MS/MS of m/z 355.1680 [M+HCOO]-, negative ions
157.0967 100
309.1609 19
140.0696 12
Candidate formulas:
C16H23FN2O3 (+1.7 ppm), C13H28Cl2N4 (+2.2 ppm), C12H22N8S (+3.2 ppm), C9H20F2N8O2 (+6.7 ppm); 26 CHNOPSFCl formulas within 10 ppm
Molecular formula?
C16H23FN2O3
Predicted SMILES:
Fc1ccc(CCNC(=O)NC2CCCCC2O)cc1OC
Instrument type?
Bruker timsTOF Pro 2
Which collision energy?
20 eV
Collision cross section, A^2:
182.9
